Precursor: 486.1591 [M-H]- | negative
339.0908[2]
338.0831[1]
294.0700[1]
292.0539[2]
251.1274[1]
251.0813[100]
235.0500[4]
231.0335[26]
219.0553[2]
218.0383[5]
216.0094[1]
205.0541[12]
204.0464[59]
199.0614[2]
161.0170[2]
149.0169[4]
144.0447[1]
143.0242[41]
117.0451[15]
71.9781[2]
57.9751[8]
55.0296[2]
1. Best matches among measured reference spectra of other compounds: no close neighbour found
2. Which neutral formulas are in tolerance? C23H29ClF3N3OS (-1.7 ppm), C26H25N5O3S (-2.9 ppm), C19H32Cl2F5NO3 (-3.2 ppm), C27H23F2N5S (+4.4 ppm), C13H30ClF3N7O5P (-4.7 ppm); 151 CHNOPSFCl formulas within 5 ppm
3. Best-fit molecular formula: C26H25N5O3S
4. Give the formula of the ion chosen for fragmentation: C26H24N5O3S-
5. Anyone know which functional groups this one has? amide; methoxy; thioether; benzene ring
6. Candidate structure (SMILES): COc1ccccc1C(=O)Nc1ccc(-c2nnc(SCC(=O)Nc3ccc(C)cc3)n2C)cc1
7. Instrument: Orbitrap ID-X
8. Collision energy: NCE 60%
